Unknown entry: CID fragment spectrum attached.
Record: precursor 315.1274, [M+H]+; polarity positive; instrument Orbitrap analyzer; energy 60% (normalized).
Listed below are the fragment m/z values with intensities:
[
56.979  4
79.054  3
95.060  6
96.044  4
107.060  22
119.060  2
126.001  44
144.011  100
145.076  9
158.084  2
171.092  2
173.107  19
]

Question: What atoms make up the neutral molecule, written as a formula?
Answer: C16H18N4OS
Question: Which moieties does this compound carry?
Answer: amide, pyridine, pyrrolidine, thiazole
Question: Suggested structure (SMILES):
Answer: Cc1nc(C(=O)N2CCC3CN(c4ccccn4)CC32)cs1
